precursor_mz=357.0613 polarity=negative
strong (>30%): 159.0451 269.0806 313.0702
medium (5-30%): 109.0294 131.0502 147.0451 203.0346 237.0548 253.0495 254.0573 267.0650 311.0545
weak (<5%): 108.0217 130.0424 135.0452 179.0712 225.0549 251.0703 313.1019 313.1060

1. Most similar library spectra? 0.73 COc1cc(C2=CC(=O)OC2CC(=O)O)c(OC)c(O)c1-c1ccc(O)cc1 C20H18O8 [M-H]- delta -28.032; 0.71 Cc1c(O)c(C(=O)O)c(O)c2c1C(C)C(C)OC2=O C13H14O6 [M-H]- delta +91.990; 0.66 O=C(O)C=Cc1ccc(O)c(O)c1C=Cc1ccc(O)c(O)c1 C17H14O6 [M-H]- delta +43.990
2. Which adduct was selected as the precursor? [M-H]-
3. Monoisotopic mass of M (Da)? 358.0689
4. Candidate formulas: C18H14O8 (-0.8 ppm), C14H19ClN4OS2 (-0.9 ppm), C11H19F5O3S2 (-2.8 ppm), C17H17F3OS2 (+3.6 ppm); 72 CHNOPSFCl formulas within 5 ppm
5. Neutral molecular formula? C18H14O8
6. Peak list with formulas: 313.0702 C17H13O6-, 269.0806 C16H13O4-, 159.0451 C10H7O2-
7. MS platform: Orbitrap ID-X, MSn scans merged into one pseudo-MS2
8. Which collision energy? merged NCE 15/20/40/60
